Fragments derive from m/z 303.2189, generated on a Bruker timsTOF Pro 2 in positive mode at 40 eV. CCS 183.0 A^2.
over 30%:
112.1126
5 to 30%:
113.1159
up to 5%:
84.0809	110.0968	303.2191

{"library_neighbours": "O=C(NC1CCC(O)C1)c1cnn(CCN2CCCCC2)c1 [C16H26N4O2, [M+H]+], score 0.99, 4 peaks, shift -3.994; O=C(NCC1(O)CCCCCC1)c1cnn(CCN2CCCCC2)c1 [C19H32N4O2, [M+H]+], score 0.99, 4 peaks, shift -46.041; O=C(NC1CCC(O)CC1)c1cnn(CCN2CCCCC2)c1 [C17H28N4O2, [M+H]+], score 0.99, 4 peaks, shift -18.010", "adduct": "[M+H]+", "formula": "C17H26N4O", "smiles": "C12CCC(C1)CN2C(=O)c1cnn(CCN2CCCCC2)c1"}
